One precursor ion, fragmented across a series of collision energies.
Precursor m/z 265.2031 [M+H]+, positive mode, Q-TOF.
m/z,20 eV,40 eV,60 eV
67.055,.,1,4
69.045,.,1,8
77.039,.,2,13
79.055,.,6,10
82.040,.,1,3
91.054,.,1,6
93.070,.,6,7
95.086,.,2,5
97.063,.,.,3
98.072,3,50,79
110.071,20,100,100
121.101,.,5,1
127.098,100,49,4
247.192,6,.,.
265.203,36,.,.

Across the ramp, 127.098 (C5H11N4+) is the base peak at the low end and 110.071 (C5H8N3+) at the high end.
Can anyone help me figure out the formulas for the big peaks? 127.098 C5H11N4+; 110.071 C5H8N3+; 98.072 C4H8N3+; 79.055 C6H7+; 77.039 C6H5+. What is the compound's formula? C14H24N4O. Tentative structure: Cn1cnnc1CCNC(=O)CCC1CCCCC1.
